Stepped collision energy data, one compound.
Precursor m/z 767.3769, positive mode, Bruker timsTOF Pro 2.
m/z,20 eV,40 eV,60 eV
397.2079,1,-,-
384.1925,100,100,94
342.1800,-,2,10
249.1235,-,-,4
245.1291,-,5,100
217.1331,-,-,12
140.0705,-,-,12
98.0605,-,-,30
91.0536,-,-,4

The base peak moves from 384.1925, C21H26N3O4+, at the lowest energy to 245.1291, C14H17N2O2+, at the highest.
What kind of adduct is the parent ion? [2M+H]+. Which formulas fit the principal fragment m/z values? 384.1925 C21H26N3O4+, 245.1291 C14H17N2O2+, 217.1331 C13H17N2O+, 140.0705 C7H10NO2+, 98.0605 C5H8NO+. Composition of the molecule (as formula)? C21H25N3O4. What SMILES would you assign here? CC(=O)N1CCC(C(=O)N2CCCC3C(=O)N(Cc4ccccc4)C(=O)C32)C1.
